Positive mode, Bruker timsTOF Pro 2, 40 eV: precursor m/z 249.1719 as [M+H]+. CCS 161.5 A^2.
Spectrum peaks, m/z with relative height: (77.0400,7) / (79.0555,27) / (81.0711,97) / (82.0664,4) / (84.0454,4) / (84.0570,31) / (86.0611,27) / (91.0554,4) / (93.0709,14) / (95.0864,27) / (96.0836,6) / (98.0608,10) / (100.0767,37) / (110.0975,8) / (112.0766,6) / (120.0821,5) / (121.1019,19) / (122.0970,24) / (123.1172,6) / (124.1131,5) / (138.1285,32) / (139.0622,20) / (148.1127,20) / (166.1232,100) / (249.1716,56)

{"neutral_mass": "248.1637", "precursor_ion": "C13H21N4O+", "fragments": "166.1232 C10H16NO+, 100.0767 C5H10NO+, 81.0711 C6H9+", "formula": "C13H20N4O", "smiles": "C(=O)(c1cnnn1C)N1CCCC1C1CCCC1"}
